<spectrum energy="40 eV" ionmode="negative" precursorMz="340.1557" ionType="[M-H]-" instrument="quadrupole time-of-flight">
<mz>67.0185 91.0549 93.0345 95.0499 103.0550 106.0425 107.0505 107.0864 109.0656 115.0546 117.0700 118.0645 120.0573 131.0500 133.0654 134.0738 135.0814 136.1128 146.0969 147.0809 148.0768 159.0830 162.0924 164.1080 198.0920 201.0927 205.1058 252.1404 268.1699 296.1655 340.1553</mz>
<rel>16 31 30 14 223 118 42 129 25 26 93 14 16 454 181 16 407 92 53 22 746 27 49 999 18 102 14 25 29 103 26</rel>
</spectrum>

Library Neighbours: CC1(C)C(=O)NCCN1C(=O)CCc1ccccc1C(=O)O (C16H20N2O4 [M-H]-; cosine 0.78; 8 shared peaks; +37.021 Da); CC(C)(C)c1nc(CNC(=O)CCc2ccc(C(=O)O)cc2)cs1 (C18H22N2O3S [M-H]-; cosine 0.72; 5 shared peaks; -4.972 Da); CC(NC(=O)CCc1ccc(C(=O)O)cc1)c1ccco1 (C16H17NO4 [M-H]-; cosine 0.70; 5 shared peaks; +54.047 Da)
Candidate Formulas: C20H23NO4 (+0.8 ppm), C15H32ClNOS2 (+4.7 ppm), C14H32NO2PS2 (+5.2 ppm), C17H27NO4S (-9.1 ppm); 41 CHNOPSFCl formulas within 10 ppm
Formula: C20H23NO4
Smiles: O=C(O)c1ccccc1CCC(=O)N1CCCCCC1c1ccco1
